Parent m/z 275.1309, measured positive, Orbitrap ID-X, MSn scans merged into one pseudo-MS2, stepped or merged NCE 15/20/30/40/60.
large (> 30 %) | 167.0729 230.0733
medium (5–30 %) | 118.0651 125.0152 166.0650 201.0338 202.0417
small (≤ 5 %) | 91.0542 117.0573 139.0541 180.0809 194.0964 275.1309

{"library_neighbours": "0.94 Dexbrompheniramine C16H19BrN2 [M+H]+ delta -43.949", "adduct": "[M+H]+", "neutral_mass": "274.1237", "candidate_formulas": "C16H19ClN2 (-0.2 ppm), C13H22O4S (-0.9 ppm), C11H16F2N4O2 (-1.9 ppm), C14H23FS2 (+4.0 ppm); 9 CHNOPSFCl formulas within 5 ppm", "formula": "C16H19ClN2", "fragments": "230.0733 C14H13ClN+, 201.0338 C12H8ClN+, 167.0729 C12H9N+, 125.0152 C7H6Cl+, 118.0651 C8H8N+", "diagnostic_ions": "125.0152 = chlorobenzyl; 91.0542 = benzyl/tropylium", "name": "Dexchlorpheniramine", "smiles": "CN(C)CCC(c1ccc(Cl)cc1)c1ccccn1"}
